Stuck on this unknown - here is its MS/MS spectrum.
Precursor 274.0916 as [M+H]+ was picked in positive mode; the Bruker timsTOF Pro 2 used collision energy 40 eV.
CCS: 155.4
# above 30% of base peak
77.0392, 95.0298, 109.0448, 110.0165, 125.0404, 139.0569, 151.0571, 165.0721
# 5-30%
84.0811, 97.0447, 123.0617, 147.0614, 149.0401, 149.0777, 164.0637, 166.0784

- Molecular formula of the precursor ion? C12H17FNO3S+
- Empirical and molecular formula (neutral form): C12H16FNO3S
- Structural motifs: methoxy, sulfonamide, benzene ring, aryl fluoride
- Canonical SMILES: C=C(C)CN(C)S(=O)(=O)c1ccc(F)c(OC)c1
